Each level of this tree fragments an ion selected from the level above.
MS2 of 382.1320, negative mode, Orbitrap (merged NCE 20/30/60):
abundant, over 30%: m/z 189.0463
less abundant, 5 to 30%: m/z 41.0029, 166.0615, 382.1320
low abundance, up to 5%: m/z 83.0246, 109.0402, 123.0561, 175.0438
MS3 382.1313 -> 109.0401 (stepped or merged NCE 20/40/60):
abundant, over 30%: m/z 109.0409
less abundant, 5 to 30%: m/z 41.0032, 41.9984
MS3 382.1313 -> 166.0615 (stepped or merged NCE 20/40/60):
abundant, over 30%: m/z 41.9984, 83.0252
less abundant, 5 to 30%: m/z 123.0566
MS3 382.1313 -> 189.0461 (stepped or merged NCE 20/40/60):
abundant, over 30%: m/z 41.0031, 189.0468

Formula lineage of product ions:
C19H17FN5O3- -(C14H12FN3O2)-> C5H5N2O-
C19H17FN5O3- -(C12H9FN2O)-> C7H8N3O2-
1. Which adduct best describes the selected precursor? [M-H]-
2. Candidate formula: C19H18FN5O3
3. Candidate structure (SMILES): Cc1cc(=O)n(CC(=O)NCCn2nc(-c3ccc(F)cc3)ccc2=O)cn1
